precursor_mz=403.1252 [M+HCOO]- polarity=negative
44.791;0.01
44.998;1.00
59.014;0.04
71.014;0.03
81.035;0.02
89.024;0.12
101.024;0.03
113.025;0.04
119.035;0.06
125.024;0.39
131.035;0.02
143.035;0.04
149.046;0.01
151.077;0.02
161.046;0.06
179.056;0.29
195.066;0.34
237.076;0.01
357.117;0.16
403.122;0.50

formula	C16H22O9
class	Organooxygen compounds / Carbohydrates and carbohydrate conjugates
np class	Terpenoids / Monoterpenoids / Secoiridoid monoterpenoids
smiles	C=CC1C(OC2OC(CO)C(O)C(O)C2O)OC=C2C(=O)OCCC21
name	Sweroside
reported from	Swertia japonica, Lonicera japonica, Gentiana lutea and others
instrument	Orbitrap ID-X
collision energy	15% (normalized)
